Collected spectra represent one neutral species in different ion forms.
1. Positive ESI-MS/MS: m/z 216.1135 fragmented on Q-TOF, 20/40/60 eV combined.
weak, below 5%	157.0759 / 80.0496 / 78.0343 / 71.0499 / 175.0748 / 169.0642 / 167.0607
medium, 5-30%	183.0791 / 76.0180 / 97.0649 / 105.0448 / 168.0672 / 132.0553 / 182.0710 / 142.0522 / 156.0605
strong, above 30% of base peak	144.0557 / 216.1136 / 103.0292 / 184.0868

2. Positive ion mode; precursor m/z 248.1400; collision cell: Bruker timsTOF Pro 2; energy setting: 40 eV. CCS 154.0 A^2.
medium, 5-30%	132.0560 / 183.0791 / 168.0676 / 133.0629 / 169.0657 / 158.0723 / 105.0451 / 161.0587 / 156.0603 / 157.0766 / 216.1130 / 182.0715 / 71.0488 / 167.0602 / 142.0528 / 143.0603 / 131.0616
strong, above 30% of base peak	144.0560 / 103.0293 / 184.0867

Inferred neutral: 247.1324 from 216.1135 as [M+H-CH3OH]+; 247.1327 from 248.1400 as [M+H]+
1. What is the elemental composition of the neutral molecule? C13H17N3O2
2. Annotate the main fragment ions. from the [M+H]+ precursor, 184.0867 C11H10N3+; 168.0676 C11H8N2+; 144.0560 C8H6N3+; 132.0560 C7H6N3+; 103.0293 C6H3N2+
3. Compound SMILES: COCC1CC(OC)CN1c1ncccc1C#N
